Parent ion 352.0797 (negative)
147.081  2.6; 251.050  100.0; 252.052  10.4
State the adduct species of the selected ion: [M-H]-
Neutral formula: C15H19N3O3S2
Write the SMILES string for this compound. CC(C)c1nnc(NS(=O)(=O)c2cccc3c2OC(C)(C)C3)s1
Instrument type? Bruker timsTOF Pro 2
Collision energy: 40 eV
CCS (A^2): 179.6
